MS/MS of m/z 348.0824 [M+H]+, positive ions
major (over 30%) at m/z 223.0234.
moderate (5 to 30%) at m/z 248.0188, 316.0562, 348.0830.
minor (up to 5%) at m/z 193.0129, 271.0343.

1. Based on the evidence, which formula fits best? C16H14FN3O3S
2. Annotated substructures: ester; amide; methoxy; benzene ring; thiophene; pyrazole; aryl fluoride
3. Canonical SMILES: COC(=O)c1sc2cccc(F)c2c1CNC(=O)Cn1cccn1
4. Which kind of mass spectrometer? Bruker timsTOF Pro 2
5. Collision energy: 20 eV
6. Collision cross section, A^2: 177.7
